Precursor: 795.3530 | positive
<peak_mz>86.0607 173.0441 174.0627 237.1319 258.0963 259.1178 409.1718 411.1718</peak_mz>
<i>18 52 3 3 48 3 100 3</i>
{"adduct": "[2M+Na]+", "formula": "C17H22N8O3", "rdbe": "11", "groups": "urea, morpholine, pyrazole", "smiles": "CC(C)n1ccc(NC(=O)N2CCOCC2c2noc(-c3cnn(C)c3)n2)n1", "instrument": "Bruker timsTOF Pro 2", "collision_energy": "60 eV", "ccs": "274.0"}
